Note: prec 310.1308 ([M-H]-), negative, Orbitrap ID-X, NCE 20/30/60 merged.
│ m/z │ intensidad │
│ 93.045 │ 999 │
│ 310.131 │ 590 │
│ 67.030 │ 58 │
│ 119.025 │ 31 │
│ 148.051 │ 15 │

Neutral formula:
C16H17N5O2
Structural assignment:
CC(C)n1nc(-c2ccco2)cc1NC(=O)Cc1cncnc1
